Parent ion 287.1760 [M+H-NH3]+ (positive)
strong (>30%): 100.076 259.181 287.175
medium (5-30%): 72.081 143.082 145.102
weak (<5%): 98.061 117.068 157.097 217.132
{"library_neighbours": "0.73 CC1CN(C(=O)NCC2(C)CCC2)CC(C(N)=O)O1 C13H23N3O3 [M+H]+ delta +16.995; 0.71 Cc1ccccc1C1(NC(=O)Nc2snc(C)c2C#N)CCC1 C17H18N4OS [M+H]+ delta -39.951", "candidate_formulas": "C14H26FN3O3 (-1.8 ppm), C17H25N3O2 (+2.0 ppm), C14H29N3O2S (-9.2 ppm); 10 CHNOPSFCl formulas within 10 ppm", "formula": "C17H25N3O2", "fragments": "259.181 C16H23N2O+, 145.102 C11H13+, 143.082 C6H11N2O2+, 100.076 C5H10NO+, 72.081 C4H10N+", "rdbe": "7", "smiles": "CC1(CNC(=O)NCC(C)(C)C(N)=O)Cc2ccccc2C1", "instrument": "Bruker timsTOF Pro 2", "collision_energy": "20 eV", "ccs": "166.5"}
